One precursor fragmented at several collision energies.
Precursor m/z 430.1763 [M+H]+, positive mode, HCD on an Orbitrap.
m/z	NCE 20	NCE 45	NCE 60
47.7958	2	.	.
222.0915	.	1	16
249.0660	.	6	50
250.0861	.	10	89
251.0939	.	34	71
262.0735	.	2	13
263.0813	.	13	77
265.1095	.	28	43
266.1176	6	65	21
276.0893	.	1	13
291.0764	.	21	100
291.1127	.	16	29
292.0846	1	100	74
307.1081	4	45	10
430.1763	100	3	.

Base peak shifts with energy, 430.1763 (C25H24N3O4+) first, then 291.0764 (C17H11N2O3+) at the top of the ramp.
Main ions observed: 307.1081 C18H15N2O3+; 292.0846 C17H12N2O3+; 291.1127 C18H15N2O2+; 291.0764 C17H11N2O3+; 276.0893 C17H12N2O2+; 266.1176 C17H16NO2+; 265.1095 C17H15NO2+; 263.0813 C16H11N2O2+. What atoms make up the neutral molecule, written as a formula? C25H23N3O4. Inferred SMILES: COc1ccc(-c2cc(C(=O)NN=C(C)c3ccc(C)o3)c3ccccc3n2)c(OC)c1.
